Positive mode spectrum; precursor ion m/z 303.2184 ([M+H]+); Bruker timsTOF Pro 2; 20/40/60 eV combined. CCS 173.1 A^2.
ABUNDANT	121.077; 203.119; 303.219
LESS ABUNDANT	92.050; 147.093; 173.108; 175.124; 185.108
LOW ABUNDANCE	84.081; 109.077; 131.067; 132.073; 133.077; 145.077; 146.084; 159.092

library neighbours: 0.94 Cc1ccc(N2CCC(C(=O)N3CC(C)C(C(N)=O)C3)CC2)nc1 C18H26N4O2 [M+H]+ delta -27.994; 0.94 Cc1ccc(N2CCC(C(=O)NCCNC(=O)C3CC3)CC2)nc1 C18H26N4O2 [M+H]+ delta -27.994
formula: C17H26N4O
smiles: Cc1ccc(N2CCC(C(=O)N3CCCC(N)C3)CC2)nc1
